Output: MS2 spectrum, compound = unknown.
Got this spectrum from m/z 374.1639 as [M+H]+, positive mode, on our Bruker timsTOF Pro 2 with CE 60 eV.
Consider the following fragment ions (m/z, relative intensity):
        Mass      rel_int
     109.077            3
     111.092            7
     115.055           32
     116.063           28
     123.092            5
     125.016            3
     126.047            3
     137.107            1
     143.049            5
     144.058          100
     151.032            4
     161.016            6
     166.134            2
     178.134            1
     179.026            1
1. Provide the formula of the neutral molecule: C20H24ClN3O2
2. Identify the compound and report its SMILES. Cc1nn(C)c(C)c1C1OCCC1NC(=O)C1CC1c1ccc(Cl)cc1
